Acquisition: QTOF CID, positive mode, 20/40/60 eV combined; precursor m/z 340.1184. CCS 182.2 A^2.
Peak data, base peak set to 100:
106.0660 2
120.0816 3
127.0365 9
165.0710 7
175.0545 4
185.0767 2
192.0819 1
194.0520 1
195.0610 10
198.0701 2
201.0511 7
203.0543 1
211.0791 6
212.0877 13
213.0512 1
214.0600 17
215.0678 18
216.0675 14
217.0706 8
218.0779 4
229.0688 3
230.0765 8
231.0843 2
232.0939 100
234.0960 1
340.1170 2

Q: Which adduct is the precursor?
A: [M+H]+
Q: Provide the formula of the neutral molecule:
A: C17H19F2NO2S
Q: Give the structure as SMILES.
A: CC(C)S(=O)(=O)Cc1cccc(NCc2ccc(F)c(F)c2)c1
